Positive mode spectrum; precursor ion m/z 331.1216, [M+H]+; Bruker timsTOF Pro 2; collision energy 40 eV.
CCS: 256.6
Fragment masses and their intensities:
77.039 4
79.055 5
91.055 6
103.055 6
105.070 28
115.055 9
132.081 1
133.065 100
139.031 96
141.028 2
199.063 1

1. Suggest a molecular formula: C18H19ClN2O2
2. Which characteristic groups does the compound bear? alcohol; urea; benzene ring; aryl chloride
3. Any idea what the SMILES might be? Cc1cc(CNC(=O)NC2c3ccccc3CC2O)ccc1Cl
